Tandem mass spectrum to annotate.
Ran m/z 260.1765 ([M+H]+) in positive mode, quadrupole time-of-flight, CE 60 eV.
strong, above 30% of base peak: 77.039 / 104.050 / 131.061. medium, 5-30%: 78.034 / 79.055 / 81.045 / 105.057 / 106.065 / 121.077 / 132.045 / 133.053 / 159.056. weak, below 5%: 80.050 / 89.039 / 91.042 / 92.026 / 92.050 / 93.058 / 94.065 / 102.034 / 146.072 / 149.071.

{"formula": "C15H21N3O", "smiles": "Cc1c(C(=O)NC(C)C(C)(C)C)ccc2cncn12"}
